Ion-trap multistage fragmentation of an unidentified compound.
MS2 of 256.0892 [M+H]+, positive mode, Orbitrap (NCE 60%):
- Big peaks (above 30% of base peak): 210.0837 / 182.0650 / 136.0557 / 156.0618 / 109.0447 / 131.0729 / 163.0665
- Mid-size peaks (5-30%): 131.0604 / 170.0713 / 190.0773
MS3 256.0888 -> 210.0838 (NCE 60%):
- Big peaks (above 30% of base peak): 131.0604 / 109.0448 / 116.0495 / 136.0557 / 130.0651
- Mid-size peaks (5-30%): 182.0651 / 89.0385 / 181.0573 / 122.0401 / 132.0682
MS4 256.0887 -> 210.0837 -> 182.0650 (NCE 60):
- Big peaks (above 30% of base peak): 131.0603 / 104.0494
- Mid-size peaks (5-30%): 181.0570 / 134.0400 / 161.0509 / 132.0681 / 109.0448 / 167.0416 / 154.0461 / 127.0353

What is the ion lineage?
C11H12F2N3O2+ -(CH2O2)-> C10H10F2N3+ -(CH2N)-> C9H8F2N2+
1. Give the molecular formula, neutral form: C11H11F2N3O2
2. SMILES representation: OC(=O)Cn1nc(C)c2c(C(F)F)cc(C)nc21
